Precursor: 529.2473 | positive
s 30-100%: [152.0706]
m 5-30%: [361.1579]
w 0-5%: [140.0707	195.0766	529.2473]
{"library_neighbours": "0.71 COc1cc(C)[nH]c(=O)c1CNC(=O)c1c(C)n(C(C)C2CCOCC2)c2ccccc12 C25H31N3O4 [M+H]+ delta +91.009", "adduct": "[M+H]+", "formula": "C27H36N4O5S", "fragments": "361.1579 C19H25N2O3S+; 152.0706 C8H10NO2+; 140.0707 C7H10NO2+", "class": "Organoheterocyclic compounds > Indoles and derivatives > Indolecarboxylic acids and derivatives", "groups": "amide; methoxy; sulfonamide; benzene ring; pyridine; indole; piperidine", "smiles": "c1(C)c(C(=O)NCc2c(OC)cc(C)[nH]c2=O)c2ccccc2n1C(C)C1CCN(S(=O)(=O)CC)CC1", "instrument": "Orbitrap ID-X", "collision_energy": "NCE 20"}
